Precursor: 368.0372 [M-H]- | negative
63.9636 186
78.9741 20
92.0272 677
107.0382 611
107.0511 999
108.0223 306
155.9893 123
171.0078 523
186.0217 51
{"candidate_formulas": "C16H16ClNO5S (+1.9 ppm), C9H11Cl2F2N9O (+3.5 ppm), C9H21FNO7PS2 (-9.8 ppm); 150 CHNOPSFCl formulas within 10 ppm", "formula": "C16H16ClNO5S", "precursor_ion": "C16H15ClNO5S-", "fragments": "186.0217 C7H8NO3S-; 107.0511 C7H7O-; 63.9636 O2S-", "smiles": "COc1ccc(S(=O)(=O)NC(Cc2ccc(Cl)cc2)C(=O)O)cc1", "instrument": "Bruker timsTOF Pro 2", "collision_energy": "60 eV", "ccs": "185.6"}
